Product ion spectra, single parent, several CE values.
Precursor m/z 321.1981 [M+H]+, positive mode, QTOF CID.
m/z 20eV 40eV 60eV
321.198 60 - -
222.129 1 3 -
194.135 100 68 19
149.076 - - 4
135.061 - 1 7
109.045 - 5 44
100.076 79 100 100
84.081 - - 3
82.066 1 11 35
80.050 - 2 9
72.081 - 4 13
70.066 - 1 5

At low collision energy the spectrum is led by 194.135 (C12H17FN+); at high energy, 100.076 (C5H10NO+) takes over.
Empirical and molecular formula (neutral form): C18H25FN2O2. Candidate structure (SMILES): CC1OCCNC1C(=O)N1CCC(Cc2ccccc2F)CC1.
